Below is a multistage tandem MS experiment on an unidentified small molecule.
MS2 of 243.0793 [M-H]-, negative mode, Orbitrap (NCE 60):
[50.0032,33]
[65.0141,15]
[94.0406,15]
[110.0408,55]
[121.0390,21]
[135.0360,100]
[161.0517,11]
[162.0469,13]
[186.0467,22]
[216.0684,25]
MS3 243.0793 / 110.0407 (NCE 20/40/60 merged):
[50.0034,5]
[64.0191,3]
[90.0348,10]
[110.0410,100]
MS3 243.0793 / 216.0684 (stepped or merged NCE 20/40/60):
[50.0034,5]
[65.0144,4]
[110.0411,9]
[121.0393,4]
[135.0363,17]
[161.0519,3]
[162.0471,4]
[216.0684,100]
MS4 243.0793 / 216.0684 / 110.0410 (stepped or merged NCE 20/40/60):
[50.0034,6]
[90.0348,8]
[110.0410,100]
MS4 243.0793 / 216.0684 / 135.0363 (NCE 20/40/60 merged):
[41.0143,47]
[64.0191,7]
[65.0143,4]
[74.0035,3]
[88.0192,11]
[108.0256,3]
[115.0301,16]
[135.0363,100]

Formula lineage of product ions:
C11H8FN6-, minus C5H3N5 gives C6H5FN-
C11H8FN6-, minus CHN gives C10H7FN5-, minus C4H2N4 gives C6H5FN-
Q: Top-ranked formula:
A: C11H9FN6
Q: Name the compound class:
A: Pyrazolopyrimidines / Pyrazolo3,4-dpyrimidines
Q: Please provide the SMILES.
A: Nc1ncnc2n[nH]c(Nc3ccc(F)cc3)c12
